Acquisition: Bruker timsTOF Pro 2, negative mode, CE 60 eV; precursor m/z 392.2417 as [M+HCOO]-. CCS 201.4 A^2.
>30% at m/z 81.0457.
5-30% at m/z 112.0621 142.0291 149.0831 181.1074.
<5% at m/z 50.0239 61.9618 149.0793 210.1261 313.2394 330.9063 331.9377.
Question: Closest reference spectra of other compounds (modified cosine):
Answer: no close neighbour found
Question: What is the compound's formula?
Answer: C17H29N7O
Question: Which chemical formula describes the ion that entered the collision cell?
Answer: C18H30N7O3-
Question: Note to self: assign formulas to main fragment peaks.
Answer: 112.0621 C3H6N5-, 81.0457 C4H5N2-
Question: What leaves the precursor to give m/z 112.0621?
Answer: C15H24N2O3
Question: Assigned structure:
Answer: CC(NC(=O)NC1CCN(CC2CCCC2)C1)c1nnnn1C1CC1
